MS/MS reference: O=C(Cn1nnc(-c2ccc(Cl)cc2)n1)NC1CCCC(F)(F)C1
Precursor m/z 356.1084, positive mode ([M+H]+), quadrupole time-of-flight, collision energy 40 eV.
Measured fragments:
Product m/z	intensity
128.0874	1.00
99.0608	0.49
176.0889	0.48
148.0941	0.38
138.0113	0.22
108.0813	0.20
134.0780	0.20
79.0545	0.15
97.0455	0.14
114.0720	0.13
94.0652	0.07
77.0385	0.07
Ion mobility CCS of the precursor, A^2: 189.8
